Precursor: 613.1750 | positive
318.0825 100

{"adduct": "[2M+Na]+", "formula": "C14H12F3N3O", "instrument": "Bruker timsTOF Pro 2", "collision_energy": "20 eV", "ccs": "217.6"}
